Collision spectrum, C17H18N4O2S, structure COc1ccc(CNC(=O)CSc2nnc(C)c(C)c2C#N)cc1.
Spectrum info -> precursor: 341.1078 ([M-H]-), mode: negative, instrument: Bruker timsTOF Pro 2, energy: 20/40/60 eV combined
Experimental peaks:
	89.0148/0.026
	132.0566/0.111 (C7H6N3-)
	134.0063/0.074 (C7H4NS-)
	135.0048/0.051
	146.0594/0.091 (C9H8NO-)
	163.0203/0.035
	164.0287/0.187 (C7H6N3S-)
	178.0439/0.129 (C8H8N3S-)
	204.0235/0.048 (C9H6N3OS-)
	267.1257/1.000
	314.0970/0.027 (C16H16N3O2S-)
	341.1077/0.337 (C17H17N4O2S-)
